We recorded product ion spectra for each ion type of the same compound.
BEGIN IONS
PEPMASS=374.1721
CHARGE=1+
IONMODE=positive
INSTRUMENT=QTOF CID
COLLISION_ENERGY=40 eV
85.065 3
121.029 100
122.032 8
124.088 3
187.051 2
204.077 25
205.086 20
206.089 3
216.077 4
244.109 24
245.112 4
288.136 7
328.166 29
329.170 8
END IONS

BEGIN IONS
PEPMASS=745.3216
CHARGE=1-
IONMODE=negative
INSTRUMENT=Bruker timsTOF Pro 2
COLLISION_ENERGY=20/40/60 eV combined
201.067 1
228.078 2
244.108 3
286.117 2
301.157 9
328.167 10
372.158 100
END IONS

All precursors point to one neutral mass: 373.1648 from 374.1721 as [M+H]+; 373.1644 from 745.3216 as [2M-H]-.
Q: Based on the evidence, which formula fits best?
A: C19H23N3O5
Q: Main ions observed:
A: from the [M+H]+ precursor, 328.166 C18H22N3O3+; 244.109 C13H14N3O2+; 205.086 C12H13O3+; 204.077 C10H10N3O2+; 121.029 C7H5O2+
Q: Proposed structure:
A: O=C(O)C(C)(C)n1cc(NC(=O)c2ccc(OC3CCOCC3)cc2)cn1
